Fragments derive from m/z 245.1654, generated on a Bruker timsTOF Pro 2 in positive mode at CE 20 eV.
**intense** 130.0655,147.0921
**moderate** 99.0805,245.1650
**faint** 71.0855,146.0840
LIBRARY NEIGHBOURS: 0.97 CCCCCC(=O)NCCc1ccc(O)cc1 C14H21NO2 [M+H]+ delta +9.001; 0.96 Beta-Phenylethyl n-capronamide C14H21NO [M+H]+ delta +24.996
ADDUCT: [M+H]+
NEUTRAL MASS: 244.1576
FORMULA: C15H20N2O
FRAGMENTS: 147.0921 C9H11N2+, 146.0840 C9H10N2+, 130.0655 C9H8N+, 99.0805 C6H11O+
GROUPS: amide, benzene ring, indole
SMILES: Cc1[nH]c2ccccc2c1NC(=O)CC(C)(C)C
